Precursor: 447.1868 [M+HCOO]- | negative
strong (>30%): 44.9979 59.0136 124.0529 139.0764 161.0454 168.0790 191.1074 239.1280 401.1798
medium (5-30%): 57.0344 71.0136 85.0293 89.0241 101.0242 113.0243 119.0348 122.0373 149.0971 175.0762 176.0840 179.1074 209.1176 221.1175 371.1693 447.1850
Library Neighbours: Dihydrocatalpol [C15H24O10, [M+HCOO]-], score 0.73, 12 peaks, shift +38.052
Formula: C19H30O9
Fragments: 401.1798 C19H29O9-, 239.1280 C13H19O4-, 191.1074 C12H15O2-, 139.0764 C8H11O2-, 44.9979 CHO2-
Diagnostic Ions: 59.0136 = acetate or sugar cross-ring ion
Smiles: OC1C(CO)OC(OC(C)C=CC2(O)C3(C)COC2(C)CC(=O)C3)C(O)C1O
Name: Spionoside B
Main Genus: Capparis
Instrument: Orbitrap ID-X, MSn scans merged into one pseudo-MS2
Collision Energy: NCE 20/30/40/60 merged
